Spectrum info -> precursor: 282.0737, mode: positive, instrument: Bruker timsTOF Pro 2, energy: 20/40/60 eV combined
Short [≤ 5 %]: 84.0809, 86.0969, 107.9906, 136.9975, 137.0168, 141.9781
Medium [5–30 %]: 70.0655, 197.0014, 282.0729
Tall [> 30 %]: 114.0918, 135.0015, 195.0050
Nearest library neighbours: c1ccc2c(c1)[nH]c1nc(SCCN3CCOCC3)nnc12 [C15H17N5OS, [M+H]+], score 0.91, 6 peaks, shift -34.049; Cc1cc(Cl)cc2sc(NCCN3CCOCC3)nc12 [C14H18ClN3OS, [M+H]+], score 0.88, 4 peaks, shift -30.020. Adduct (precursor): [M+H]+. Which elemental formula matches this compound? C12H15N3OS2. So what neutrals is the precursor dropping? C4H9NO (morpholine) to 195.0050. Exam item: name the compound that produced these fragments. 4-(2-{thieno[3,2-d]pyrimidin-4-ylsulfanyl}ethyl)morpholine. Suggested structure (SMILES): c1nc(SCCN2CCOCC2)c2sccc2n1.
